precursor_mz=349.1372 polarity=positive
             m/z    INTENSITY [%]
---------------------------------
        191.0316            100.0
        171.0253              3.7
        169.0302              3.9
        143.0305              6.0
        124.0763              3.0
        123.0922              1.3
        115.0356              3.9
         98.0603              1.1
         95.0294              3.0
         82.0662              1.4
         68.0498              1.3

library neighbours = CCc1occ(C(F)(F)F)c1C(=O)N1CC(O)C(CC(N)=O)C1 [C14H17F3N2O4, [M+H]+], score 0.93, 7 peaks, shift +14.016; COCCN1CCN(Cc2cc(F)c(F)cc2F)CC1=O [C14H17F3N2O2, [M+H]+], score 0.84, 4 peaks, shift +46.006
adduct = [M+H]+
candidate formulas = C15H19F3N2O4 (+0.7 ppm), C8H19F3N8O2S (-1.3 ppm), C16H20F4N2S (+4.6 ppm), C22H21O2P (+5.8 ppm), C12H23F3N2O4S (-9.0 ppm); 85 CHNOPSFCl formulas within 10 ppm
formula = C15H19F3N2O4
precursor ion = C15H20F3N2O4+
smiles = CCc1occ(C(F)(F)F)c1C(=O)N1CC(O)C(CC(=O)NC)C1
instrument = Bruker timsTOF Pro 2
collision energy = 40 eV
ccs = 171.8
